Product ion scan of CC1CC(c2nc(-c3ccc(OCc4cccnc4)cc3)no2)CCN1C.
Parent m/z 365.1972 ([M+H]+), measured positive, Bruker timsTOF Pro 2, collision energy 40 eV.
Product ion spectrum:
- abundant [>30%]: 140.1074
- less abundant [5-30%]: 112.1127 [C7H14N+]; 83.0857 [C6H11+]; 98.0963 [C6H12N+]; 93.0574 [C6H7N+]
- low abundance [<5%]: 98.0607; 81.0702 [C6H9+]; 273.1477 [C15H19N3O2+]
CCS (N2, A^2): 198.4
